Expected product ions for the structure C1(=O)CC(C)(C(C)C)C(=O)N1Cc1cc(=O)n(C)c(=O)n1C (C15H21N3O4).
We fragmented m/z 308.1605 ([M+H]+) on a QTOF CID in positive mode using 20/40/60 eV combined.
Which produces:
W <5%: m/z 83.0495, 83.0859, 140.1076, 170.0925, 251.1398
M 5-30%: m/z 96.0450, 111.0810, 168.1025, 223.1450
S >30%: m/z 113.0716, 308.1616
CCS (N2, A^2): 172.0
